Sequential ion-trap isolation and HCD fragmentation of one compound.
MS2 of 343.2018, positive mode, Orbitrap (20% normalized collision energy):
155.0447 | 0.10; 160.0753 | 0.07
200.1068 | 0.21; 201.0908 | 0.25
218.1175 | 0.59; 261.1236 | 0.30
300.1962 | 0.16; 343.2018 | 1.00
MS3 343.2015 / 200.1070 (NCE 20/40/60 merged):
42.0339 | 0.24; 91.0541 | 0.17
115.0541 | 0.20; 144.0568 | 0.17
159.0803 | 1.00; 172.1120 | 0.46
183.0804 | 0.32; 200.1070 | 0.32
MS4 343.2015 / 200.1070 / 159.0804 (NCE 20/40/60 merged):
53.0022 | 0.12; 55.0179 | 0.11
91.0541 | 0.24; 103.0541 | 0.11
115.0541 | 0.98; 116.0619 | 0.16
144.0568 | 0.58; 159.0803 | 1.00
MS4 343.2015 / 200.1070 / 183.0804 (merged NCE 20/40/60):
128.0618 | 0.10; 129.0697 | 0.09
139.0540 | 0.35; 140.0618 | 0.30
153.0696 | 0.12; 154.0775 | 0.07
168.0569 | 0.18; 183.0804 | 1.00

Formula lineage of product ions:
C20H27N2O3+, minus C7H13NO2 gives C13H14NO+, minus C2H3N gives C11H11O+
C20H27N2O3+, minus C7H13NO2 gives C13H14NO+, minus H3N gives C13H11O+
adduct: [M+H]+
formula: C20H26N2O3
smiles: CCc1ccc(C2NC(=O)NC(C)=C2C(=O)OC2CCCCC2)cc1
